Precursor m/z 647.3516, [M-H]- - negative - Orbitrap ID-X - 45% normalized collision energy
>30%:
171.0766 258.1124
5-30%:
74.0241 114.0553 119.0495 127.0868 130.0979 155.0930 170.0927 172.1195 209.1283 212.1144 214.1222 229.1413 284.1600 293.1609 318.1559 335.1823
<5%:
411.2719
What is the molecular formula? C30H48N8O8. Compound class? Organic Polymers / Polypeptides. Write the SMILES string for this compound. CC(C)CC(NC(=O)C(Cc1ccc(O)cc1)NC(=O)C(N)CCCN=C(N)N)C(=O)N1CCCC1C(=O)NC(C(=O)O)C(C)O. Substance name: proctolin.
